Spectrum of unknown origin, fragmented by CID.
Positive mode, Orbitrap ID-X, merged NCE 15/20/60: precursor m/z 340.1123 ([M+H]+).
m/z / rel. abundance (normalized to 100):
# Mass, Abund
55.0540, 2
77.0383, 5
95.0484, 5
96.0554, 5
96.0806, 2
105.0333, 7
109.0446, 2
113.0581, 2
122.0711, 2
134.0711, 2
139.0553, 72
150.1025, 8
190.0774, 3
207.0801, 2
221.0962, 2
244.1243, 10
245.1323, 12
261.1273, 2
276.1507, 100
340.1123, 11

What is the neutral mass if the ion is [M+H]+? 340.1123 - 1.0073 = 339.1050 Da.
40 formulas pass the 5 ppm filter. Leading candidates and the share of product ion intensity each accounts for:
C15H18FN3O3S -0.8 ppm, 98%
C7H20ClF2N7O2S -1.6 ppm, 85%
C16H22NO3PS -2.3 ppm, 59%
Top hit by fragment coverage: C15H18FN3O3S [-0.8 ppm, RDBE 8]
Explained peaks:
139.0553 C8H8FO+, loss of C7H11N3O2S
105.0333 C7H5O+, loss of C8H14FN3O2S
96.0554 C4H6N3+, loss of C11H13FO3S
77.0383 C6H5+, loss of C9H14FN3O3S; phenyl
Pieces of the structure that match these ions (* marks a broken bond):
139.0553 *Cc1ccc(OC)c(F)c1
105.0333 *c1ccc(OC)c(*)c1
These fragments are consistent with 3-[(3-fluoro-4-methoxyphenyl)methanesulfonyl]-5H,6H,7H,8H,9H-[1,2,4]triazolo[4,3-a]azepine, C15H18FN3O3S (C1CCCn2c(nnc2S(=O)(=O)Cc2ccc(OC)c(F)c2)C1).
